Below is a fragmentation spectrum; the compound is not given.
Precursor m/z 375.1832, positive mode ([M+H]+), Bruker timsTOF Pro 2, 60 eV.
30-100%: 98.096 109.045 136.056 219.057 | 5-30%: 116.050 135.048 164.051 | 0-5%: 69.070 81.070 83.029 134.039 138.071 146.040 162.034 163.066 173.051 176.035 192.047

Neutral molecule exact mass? 374.1754. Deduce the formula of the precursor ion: C19H24FN4O3+. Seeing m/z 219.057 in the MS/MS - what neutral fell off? C8H16N2O. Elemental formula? C19H23FN4O3. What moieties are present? amide; benzene ring; piperidine; pyrazole; aryl fluoride. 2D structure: CC(=O)N1CCC(CNC(=O)c2nn(-c3ccc(F)cc3C)cc2O)CC1.
